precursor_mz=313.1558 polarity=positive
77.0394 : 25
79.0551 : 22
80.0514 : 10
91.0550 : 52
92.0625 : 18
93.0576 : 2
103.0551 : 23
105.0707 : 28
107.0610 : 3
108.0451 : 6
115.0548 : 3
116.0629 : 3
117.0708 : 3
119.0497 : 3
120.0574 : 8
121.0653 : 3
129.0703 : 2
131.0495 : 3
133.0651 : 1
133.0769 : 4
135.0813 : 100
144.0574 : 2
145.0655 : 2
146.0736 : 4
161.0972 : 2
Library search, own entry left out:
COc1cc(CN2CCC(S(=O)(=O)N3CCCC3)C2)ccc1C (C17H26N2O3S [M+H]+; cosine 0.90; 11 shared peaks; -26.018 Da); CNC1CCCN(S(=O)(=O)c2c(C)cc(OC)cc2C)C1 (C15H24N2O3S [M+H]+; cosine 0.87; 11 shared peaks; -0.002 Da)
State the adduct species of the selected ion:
[M+H]+
So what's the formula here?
C18H20N2O3
Diagnostic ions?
91.0550 = benzyl/tropylium, 77.0394 = phenyl
Q: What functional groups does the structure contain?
carboxylic acid; methoxy; tertiary amine; benzene ring; pyridine
Deduced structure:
n1cccc(C(C(=O)O)N2CCCc3cc(OC)ccc3C2)c1
Compound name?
2-(7-methoxy-2,3,4,5-tetrahydro-1H-2-benzazepin-2-yl)-2-(pyridin-3-yl)acetic acid
Instrument:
Bruker timsTOF Pro 2
CE:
60 eV
Collision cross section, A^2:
173.0
